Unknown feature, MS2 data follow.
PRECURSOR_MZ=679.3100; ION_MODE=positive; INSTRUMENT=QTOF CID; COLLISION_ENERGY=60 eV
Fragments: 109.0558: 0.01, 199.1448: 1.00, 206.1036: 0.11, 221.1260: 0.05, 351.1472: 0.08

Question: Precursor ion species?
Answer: [2M+Na]+
Question: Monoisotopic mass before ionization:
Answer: 328.1598
Question: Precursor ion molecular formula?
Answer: C32H44F4N4NaO6+
Question: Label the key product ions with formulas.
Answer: 199.1448 C10H19N2O2+
Question: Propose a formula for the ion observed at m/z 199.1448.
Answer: C10H19N2O2+
Question: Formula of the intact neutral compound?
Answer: C16H22F2N2O3
Question: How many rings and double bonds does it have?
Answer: 6
Question: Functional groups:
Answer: amide; methoxy; tertiary amine; benzene ring; pyrrolidine; aryl fluoride
Question: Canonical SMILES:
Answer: COC1CC(CN(C)C(=O)COc2ccc(F)cc2F)N(C)C1
